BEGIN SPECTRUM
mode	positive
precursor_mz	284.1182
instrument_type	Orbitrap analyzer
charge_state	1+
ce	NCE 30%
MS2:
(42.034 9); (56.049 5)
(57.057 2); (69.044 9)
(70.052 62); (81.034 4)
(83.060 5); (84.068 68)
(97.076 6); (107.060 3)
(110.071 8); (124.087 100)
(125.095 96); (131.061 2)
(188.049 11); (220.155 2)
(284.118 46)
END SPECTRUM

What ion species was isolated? [M+H]+. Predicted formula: C11H17N5O2S. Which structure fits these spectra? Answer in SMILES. CCc1nn(C)cc1NS(=O)(=O)c1c(C)cnn1C.
